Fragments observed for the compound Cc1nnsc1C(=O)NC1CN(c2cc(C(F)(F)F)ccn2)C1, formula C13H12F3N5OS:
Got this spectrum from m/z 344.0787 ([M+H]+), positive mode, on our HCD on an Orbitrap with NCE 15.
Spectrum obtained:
mz         abundance  annotation
--------------------------------
73.0104    26
110.0598   12
126.0369   7
154.0318   46
187.0476   25         C8H6F3N2+
201.0633   26         C9H8F3N2+
235.0510   55
244.0692   17         C10H9F3N3O+
260.0463   8
299.0462   7
316.0724   100
344.0784   13         C13H13F3N5OS+
